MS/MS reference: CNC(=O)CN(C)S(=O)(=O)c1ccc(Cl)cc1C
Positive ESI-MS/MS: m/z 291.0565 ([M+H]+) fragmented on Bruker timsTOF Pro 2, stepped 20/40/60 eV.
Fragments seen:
125.016: 100 = C7H6Cl+ / 89.039: 31 = C7H5+ / 232.019: 24 = C9H11ClNO2S+ / 188.977: 21 = C7H6ClO2S+ / 99.000: 15 / 90.046: 11 = C7H6+ / 153.021: 3 / 291.057: 2 = C11H16ClN2O3S+ / 137.038: 2 = C3H9N2O2S+
